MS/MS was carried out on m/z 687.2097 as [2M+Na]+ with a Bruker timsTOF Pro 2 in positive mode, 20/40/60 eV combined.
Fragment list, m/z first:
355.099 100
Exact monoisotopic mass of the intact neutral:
332.1096
Best-fit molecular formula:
C13H15F3N4O3
Identify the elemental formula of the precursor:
C26H30F6N8NaO6+
